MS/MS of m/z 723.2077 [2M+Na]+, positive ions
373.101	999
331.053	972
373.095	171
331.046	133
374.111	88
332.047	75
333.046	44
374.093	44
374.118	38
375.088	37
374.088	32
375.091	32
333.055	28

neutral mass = 350.1100
formula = C17H19FN2O3S
instrument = Bruker timsTOF Pro 2
collision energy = 60 eV
ccs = 264.2
